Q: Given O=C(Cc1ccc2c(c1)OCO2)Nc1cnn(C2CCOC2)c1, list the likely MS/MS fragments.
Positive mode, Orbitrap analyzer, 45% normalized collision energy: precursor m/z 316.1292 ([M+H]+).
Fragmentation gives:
135.0439 999 C8H7O2+
71.0490 832 C4H7O+
84.0555 632 C3H6N3+
246.0873 324 C12H12N3O3+
43.0542 159 C3H7+
154.0974 156 C7H12N3O+
41.0386 121 C3H5+
316.1291 101 C16H18N3O4+
124.0868 76 C6H10N3+
136.0869 35 C7H10N3+
126.0661 33 C5H8N3O+
286.1187 32 C15H16N3O3+
57.0446 29
56.0494 22
173.0381 21
